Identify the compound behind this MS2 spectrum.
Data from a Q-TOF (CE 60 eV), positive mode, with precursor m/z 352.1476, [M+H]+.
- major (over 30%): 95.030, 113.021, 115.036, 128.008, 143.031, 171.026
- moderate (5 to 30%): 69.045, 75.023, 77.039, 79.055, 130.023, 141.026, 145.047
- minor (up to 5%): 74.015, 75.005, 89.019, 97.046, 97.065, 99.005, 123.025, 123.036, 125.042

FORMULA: C17H19F2N3O3
SMILES: COc1cc(C(=O)NC2CC(Cn3ccnc3)CC2O)cc(F)c1F
